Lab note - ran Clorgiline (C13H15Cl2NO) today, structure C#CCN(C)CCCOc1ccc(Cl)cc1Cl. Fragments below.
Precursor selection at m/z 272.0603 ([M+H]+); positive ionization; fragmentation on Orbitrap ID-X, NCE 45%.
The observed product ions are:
strong (>30%): 68.049 [C4H6N+] 70.065 [C4H8N+] 82.065 [C5H8N+]
medium (5-30%): 42.034 [C2H4N+] 44.049 [C2H6N+] 58.065 [C3H8N+] 110.096 [C7H12N+] 174.971 [C7H5Cl2O+]
